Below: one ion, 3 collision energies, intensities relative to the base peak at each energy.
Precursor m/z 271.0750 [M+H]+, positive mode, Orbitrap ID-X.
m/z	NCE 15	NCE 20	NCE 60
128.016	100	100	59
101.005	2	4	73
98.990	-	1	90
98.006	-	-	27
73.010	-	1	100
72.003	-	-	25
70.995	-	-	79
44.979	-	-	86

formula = C11H14N2O4S
smiles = COc1nscc1CN(C)C(=O)C1(C(=O)O)CC1
